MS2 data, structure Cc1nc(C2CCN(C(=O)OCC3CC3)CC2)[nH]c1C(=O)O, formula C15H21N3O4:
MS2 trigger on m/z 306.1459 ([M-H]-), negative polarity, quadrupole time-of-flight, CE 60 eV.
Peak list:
  [107.0609,100.0%] (C6H7N2-)
  [164.1186,47.0%] (C9H14N3-)
  [162.1047,19.5%] (C9H12N3-)
  [69.0329,8.5%] (C4H5O-)
  [133.0882,4.7%]
  [80.0506,3.0%] (C5H6N-)
  [121.0764,3.0%] (C7H9N2-)
  [135.0930,2.7%] (C8H11N2-)
Ion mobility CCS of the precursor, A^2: 192.3
